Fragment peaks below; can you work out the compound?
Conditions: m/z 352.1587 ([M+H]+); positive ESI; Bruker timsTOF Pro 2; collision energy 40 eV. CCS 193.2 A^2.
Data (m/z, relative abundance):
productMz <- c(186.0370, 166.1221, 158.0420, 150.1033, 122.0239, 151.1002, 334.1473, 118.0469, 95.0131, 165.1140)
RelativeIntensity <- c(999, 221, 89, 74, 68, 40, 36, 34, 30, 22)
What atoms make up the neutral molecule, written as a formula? C16H19F2N5O2. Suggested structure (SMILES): c1c(C)nc(N(C)C)nc1CNC(=O)c1ccc(OCC(F)F)nc1.
